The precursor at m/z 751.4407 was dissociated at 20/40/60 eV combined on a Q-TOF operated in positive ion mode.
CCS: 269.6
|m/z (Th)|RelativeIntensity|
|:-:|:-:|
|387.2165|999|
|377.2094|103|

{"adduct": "[2M+Na]+", "formula": "C22H28N4O"}
